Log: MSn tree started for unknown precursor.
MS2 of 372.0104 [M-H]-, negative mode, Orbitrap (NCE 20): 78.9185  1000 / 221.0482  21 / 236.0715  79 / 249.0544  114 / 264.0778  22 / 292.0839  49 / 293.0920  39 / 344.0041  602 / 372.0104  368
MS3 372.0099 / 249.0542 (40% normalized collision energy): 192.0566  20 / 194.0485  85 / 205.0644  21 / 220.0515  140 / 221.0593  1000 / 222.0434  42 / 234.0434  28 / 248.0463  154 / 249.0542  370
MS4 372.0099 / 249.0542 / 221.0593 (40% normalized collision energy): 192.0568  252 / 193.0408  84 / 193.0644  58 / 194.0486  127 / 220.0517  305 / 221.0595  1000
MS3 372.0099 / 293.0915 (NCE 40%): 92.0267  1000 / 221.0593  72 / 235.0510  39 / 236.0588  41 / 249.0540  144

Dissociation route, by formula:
C15H11BrN5O2-, minus Br gives C15H11N5O2-
formula: C15H12BrN5O2
smiles: COc1ccc(Br)c(C(=O)Nc2cccc(-c3nn[nH]n3)c2)c1
